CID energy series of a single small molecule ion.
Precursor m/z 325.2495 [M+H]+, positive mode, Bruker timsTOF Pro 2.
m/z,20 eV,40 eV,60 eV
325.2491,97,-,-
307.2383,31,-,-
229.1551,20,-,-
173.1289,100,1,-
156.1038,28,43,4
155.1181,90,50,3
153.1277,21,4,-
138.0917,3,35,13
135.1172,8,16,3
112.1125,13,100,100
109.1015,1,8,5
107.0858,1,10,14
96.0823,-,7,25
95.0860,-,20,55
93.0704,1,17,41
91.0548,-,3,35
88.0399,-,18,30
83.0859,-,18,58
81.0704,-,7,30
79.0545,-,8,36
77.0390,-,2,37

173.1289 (C8H17N2O2+) rules the low-energy spectrum, and 112.1125 (C7H14N+) rules the high-energy one.
Which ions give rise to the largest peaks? 307.2383 C18H31N2O2+; 229.1551 C11H21N2O3+; 173.1289 C8H17N2O2+; 156.1038 C8H14NO2+; 155.1181 C8H15N2O+; 153.1277 C10H17O+; 138.0917 C8H12NO+; 135.1172 C10H15+. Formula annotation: C18H32N2O3. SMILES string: CC1(O)CCCN(C(=O)NC2CCOC3(CCCCC3)C2)CC1.
